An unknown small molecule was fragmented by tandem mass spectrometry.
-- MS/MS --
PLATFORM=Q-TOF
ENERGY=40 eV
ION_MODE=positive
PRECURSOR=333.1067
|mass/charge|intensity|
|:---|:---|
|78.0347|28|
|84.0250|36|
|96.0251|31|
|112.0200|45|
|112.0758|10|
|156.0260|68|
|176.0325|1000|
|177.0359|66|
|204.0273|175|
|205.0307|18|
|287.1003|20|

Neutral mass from [M+H]+: 333.1067 - 1.0073 = 332.0994 Da.
10 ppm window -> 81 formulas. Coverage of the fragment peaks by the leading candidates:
C8H19F2N6O2PS -0.5 ppm, 95%
C14H15F3N2O4 +3.1 ppm, 100%
C12H12N8O4 +3.8 ppm, 94%
C10H20ClF2N4O2P +4.1 ppm, 95%
C10H14F2N8OS +4.5 ppm, 99%
Annotation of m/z 287.1003 as C13H14F3N2O2+ requires C14H15F3N2O4; C10H14F2N8OS cannot supply it.
Final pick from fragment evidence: C14H15F3N2O4, at +3.1 ppm, RDBE 7.
What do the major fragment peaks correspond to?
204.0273 C8H5F3NO2+, loss of C6H11NO2
176.0325 C7H5F3NO+, loss of C7H11NO3
156.0260 C7H4F2NO+, loss of C7H12FNO3
Portions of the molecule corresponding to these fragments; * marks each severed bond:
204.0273 *C(=O)c1ncccc1OCC(F)(F)F
176.0325 *c1ncccc1OCC(F)(F)F
Correct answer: O=C(O)C1CCN(C(=O)c2ncccc2OCC(F)(F)F)CC1 with formula C14H15F3N2O4
